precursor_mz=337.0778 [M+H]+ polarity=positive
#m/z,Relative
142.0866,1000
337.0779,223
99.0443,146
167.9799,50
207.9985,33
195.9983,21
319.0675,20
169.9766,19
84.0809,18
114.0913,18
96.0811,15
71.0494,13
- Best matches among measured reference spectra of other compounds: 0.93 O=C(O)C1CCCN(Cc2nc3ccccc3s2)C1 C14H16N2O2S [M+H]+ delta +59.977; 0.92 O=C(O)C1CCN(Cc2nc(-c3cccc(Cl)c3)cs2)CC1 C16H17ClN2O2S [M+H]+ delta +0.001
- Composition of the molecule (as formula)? C16H17ClN2O2S
- Write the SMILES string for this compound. O=C(O)C1CCCN(Cc2nc(-c3cccc(Cl)c3)cs2)C1
- Instrument: Bruker timsTOF Pro 2
- Which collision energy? 20/40/60 eV combined
- CCS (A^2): 177.3
